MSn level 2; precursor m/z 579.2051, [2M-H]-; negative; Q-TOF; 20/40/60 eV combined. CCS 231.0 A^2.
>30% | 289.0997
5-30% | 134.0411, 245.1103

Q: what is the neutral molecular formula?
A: C15H15FN2O3
Q: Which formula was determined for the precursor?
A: C30H29F2N4O6-
Q: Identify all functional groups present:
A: carboxylic acid, amide, benzene ring, indole, piperidine, aryl fluoride
Q: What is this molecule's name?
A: 1-(5-fluoro-1H-indole-2-carbonyl)piperidine-4-carboxylic acid
Q: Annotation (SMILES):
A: O=C(O)C1CCN(C(=O)c2cc3cc(F)ccc3[nH]2)CC1
